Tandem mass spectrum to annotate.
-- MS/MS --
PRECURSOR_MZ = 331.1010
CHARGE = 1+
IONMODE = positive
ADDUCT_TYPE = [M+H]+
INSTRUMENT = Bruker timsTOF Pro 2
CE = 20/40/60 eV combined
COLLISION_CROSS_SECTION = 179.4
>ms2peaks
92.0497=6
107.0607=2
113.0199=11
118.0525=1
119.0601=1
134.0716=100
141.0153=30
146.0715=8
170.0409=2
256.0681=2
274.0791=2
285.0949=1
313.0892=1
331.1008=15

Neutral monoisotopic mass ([M+H]+): 331.1010 - 1.0073 = 330.0937 Da
74 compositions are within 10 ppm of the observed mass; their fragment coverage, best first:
C11H10N10O3 0.0 ppm, 100%
C13H13F3N4O3 -0.8 ppm, 100%
C16H12F2N4O2 +2.7 ppm, 100%
C10H14N6O7 +4.0 ppm, 100%
Fragments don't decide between C16H12F2N4O2 and C11H10N10O3 here. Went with C16H12F2N4O2 (+2.7 ppm, RDBE 12).
Formulas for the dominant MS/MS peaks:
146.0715 C8H8N3+, loss of C8H5F2NO2
141.0153 C7H3F2O+, loss of C9H10N4O
134.0716 C7H8N3+, loss of C9H5F2NO2
113.0199 C6H3F2+, loss of C10H10N4O2
Explained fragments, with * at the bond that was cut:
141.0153 *C(=O)c1cc(F)cc(F)c1
134.0716 *Nc1nc2ccccc2[nH]1
113.0199 *c1cc(F)cc(F)c1
The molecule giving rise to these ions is O=C(CNC(=O)c1cc(F)cc(F)c1)Nc1nc2ccccc2[nH]1 (C16H12F2N4O2).
